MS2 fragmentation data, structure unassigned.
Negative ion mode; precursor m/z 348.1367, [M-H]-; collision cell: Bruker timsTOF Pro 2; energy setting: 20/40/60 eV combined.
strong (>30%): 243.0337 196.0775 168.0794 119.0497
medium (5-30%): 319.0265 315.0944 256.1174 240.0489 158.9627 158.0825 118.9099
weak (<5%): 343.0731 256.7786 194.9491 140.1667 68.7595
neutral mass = 349.1438
precursor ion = C17H19FN3O4-
fragments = 196.0775 C10H11FNO2-, 158.0825 C7H12NO3-, 119.0497 C8H7O-
formula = C17H20FN3O4
rdbe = 9
groups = amide, methoxy, benzene ring, pyrazole, aryl fluoride
smiles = C(Cc1ccc(OC)c(F)c1)C(=O)NC1COCC1Oc1cn[nH]c1
name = 3-(3-fluoro-4-methoxyphenyl)-N-[(3S,4S)-4-(1H-pyrazol-4-yloxy)oxolan-3-yl]propanamide
